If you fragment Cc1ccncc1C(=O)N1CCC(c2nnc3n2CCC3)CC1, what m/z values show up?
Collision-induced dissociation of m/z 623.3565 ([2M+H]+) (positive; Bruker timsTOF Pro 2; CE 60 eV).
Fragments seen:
{92.0504, 2}
{110.0732, 5}
{120.0452, 34}
{191.1302, 6}
{193.1451, 22}
{312.1825, 100}
Collision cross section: 240.0
